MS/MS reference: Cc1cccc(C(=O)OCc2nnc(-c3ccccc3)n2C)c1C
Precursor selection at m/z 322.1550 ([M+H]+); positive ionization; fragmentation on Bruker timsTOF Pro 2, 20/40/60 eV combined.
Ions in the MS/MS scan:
# Dominant (over 30%)
322.1570 [C19H20N3O2+] 172.0879 [C10H10N3+]
# Intermediate (5 to 30%)
118.0657 133.0658 [C9H9O+] 105.0705 [C8H9+] 190.0984 [C10H12N3O+]
# Minor (up to 5%)
77.0392 [C6H5+] 103.0549 [C8H7+] 79.0546 [C6H7+]
